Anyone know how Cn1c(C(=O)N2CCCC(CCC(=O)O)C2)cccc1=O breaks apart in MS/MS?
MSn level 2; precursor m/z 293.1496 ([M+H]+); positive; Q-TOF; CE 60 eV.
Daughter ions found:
77.0390   5 (C6H5+), 78.0346   2 (C5H4N+), 79.0551   4 (C6H7+), 80.0502   10 (C5H6N+), 81.0707   6 (C6H9+), 91.0549   3 (C7H7+), 93.0711   3 (C7H9+), 94.0290   3 (C5H4NO+), 94.0658   5 (C6H8N+), 95.0370   4 (C5H5NO+)
95.0861   8 (C7H11+), 96.0816   10 (C6H10N+), 108.0457   100 (C6H6NO+), 110.0608   15 (C6H8NO+), 121.0405   2 (C6H5N2O+), 136.0393   3 (C7H6NO2+)
CCS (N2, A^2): 163.1
